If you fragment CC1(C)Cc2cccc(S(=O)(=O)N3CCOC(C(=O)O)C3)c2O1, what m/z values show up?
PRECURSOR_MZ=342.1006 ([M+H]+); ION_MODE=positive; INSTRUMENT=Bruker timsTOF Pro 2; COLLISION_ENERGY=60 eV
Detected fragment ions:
<peaks>
- 77.039|19 "C6H5+"
- 79.054|13 "C6H7+"
- 86.060|15 "C4H8NO+"
- 91.054|100 "C7H7+"
- 103.054|17 "C8H7+"
- 104.062|19 "C8H8+"
- 105.034|12 "C7H5O+"
- 107.050|17 "C7H7O+"
- 115.055|13 "C9H7+"
- 117.070|29 "C9H9+"
- 119.086|26 "C9H11+"
- 128.062|11 "C10H8+"
- 131.050|40 "C9H7O+"
- 132.057|24 "C9H8O+"
- 145.065|17 "C10H9O+"
- 146.073|12 "C10H10O+"
</peaks>
Ion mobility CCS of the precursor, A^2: 168.4
